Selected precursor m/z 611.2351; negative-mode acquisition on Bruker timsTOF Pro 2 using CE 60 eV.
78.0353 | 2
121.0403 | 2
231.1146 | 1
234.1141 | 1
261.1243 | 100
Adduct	[2M-H]-
Formula	C15H18N2O5
Precursor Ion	C30H35N4O10-
Smiles	O=C(O)c1cccc(C(=O)NC2CCOC3(CCOC3)C2)n1
